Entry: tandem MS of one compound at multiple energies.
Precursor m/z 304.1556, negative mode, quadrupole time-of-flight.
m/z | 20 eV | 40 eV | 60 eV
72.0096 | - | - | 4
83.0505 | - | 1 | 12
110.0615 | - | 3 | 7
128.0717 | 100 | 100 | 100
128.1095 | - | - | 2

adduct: [M-H]-
fragments: 128.0717 C6H10NO2-; 83.0505 C5H7O-
formula: C17H23NO4
smiles: CCC(CNC(=O)C1CCCCO1)(C(=O)O)c1ccccc1
